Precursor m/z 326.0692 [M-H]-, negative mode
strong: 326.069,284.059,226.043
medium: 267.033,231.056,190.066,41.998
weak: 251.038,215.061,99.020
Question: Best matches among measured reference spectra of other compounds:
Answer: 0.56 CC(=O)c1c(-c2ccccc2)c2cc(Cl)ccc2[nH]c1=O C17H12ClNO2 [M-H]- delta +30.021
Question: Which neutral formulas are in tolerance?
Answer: C11H15F2NO8 (-0.3 ppm), C17H14ClN3O2 (-3.0 ppm), C8H16ClFN7O2P (-3.3 ppm); 36 CHNOPSFCl formulas within 5 ppm
Question: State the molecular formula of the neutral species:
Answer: C17H14ClN3O2
Question: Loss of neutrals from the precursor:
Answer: C2H2O (ketene) to 284.059
Question: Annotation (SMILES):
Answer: CC(=O)NNC(=O)c1[nH]c2ccc(Cl)cc2c1-c1ccccc1
Question: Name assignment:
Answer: N'-acetyl-5-chloro-3-phenyl-1H-indole-2-carbohydrazide
Question: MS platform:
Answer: Orbitrap ID-X, MSn scans merged into one pseudo-MS2
Question: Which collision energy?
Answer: merged NCE 20/40/45/60
